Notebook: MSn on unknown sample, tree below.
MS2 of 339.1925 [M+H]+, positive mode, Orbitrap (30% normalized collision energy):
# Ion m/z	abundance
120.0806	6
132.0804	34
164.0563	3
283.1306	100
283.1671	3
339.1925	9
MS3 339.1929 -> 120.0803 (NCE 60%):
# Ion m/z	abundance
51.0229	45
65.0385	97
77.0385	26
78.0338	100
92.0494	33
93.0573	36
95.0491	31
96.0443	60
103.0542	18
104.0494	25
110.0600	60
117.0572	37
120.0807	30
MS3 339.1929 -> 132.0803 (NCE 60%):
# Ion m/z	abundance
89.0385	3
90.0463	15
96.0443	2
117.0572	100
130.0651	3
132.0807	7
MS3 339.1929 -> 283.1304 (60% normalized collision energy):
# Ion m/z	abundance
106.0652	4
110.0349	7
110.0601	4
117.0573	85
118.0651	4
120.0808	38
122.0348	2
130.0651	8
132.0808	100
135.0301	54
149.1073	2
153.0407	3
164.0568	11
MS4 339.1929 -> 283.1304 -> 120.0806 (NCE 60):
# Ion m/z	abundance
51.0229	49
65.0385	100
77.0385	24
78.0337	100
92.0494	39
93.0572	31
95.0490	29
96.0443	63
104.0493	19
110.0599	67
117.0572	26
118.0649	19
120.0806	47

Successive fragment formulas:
C18H23N6O+ -(C10H13N5O)-> C8H10N+
C18H23N6O+ -(C9H13N5O)-> C9H10N+
C18H23N6O+ -(C4H8)-> C14H15N6O+ -(C6H5N5O)-> C8H10N+
{"formula": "C18H22N6O", "smiles": "CC(C)(C)n1ncc2c(=O)[nH]c(N3CCC(c4ccccn4)C3)nc21"}
